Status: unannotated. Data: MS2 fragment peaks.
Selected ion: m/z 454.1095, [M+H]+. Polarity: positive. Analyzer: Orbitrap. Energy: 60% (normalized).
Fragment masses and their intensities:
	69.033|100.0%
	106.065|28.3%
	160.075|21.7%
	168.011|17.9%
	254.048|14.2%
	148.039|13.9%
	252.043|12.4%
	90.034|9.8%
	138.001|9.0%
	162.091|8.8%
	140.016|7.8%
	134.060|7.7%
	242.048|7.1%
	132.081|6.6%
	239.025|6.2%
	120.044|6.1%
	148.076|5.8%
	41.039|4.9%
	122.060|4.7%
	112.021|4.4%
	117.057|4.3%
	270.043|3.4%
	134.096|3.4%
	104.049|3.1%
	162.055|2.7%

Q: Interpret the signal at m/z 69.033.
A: C4H5O+
Q: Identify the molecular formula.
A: C19H23N3O6S2
Q: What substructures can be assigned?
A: lactam, methoxy, sulfonamide, benzene ring, pyridine
Q: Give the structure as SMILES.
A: CC1CS(=O)(=O)N(c2ccc(OC)c(S(=O)(=O)N(C)CCc3ccncc3)c2)C1=O
